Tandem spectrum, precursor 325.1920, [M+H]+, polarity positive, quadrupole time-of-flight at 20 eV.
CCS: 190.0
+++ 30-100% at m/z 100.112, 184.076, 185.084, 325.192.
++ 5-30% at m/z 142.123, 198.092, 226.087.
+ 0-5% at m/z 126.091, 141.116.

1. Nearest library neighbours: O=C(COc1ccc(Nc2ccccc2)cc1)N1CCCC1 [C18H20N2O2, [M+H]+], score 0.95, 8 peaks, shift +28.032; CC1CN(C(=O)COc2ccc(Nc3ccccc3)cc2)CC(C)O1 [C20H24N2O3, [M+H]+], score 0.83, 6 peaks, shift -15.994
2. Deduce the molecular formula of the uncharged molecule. C20H24N2O2
3. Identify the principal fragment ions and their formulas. 226.087 C14H12NO2+, 198.092 C13H12NO+, 185.084 C12H11NO+, 184.076 C12H10NO+, 142.123 C8H16NO+, 100.112 C6H14N+
4. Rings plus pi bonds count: 10
5. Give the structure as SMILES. CC1CCN(C(=O)COc2ccc(Nc3ccccc3)cc2)CC1
6. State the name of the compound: 1-(4-methylpiperidin-1-yl)-2-[4-(phenylamino)phenoxy]ethan-1-one
